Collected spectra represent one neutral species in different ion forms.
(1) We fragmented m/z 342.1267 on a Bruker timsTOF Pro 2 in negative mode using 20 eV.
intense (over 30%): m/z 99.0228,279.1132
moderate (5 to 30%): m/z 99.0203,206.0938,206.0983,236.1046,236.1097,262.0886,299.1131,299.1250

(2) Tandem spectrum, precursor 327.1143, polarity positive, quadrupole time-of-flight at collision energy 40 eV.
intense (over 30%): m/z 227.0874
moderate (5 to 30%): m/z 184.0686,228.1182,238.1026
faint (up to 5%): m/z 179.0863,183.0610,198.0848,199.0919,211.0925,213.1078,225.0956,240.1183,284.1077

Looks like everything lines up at 343.1340 from 342.1267 as [M-H]-; 343.1336 from 327.1143 as [M+H-NH3]+ neutral.
FORMULA	C18H18FN3O3
FRAGMENTS	from the [M-H]- precursor, 279.1132 C17H15N2O2-, 99.0203 C3H3N2O2-
SMILES	Cc1ccc(-c2ccc(C(=O)NC(C(N)=O)C(N)=O)c(F)c2)cc1C
NAME	2-({3-fluoro-3',4'-dimethyl-[1,1'-biphenyl]-4-yl}formamido)propanediamide
